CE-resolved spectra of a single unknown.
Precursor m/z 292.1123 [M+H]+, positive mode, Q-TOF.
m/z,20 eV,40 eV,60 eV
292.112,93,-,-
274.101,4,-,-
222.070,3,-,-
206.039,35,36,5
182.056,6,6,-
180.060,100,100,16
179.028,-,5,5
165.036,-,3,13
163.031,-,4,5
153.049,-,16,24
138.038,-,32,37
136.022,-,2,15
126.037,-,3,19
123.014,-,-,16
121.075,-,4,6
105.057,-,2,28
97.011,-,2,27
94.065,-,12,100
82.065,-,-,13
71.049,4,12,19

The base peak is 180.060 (C8H10N3S+) when the collision energy is low and 94.065 (C6H8N+) when it is high.
Fragmentation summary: 206.039 C9H8N3OS+; 180.060 C8H10N3S+; 153.049 C7H9N2S+; 94.065 C6H8N+; 82.065 C5H8N+; 71.049 C4H7O+
Which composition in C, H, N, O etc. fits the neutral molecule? C14H17N3O2S
Identify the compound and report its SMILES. Cn1cccc1-c1csc(NC(=O)CC2CCCO2)n1
Identified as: N-[4-(1-methyl-1H-pyrrol-2-yl)-1,3-thiazol-2-yl]-2-(oxolan-2-yl)acetamide
